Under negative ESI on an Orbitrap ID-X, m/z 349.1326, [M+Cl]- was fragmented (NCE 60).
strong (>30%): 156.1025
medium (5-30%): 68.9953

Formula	C18H22N2O3
Precursor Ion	C18H22ClN2O3-
Groups	carboxylic acid, amide, benzene ring, indole, piperidine
Smiles	Cc1[nH]c2ccccc2c1C(=O)N1CCCC(CCC(=O)O)C1
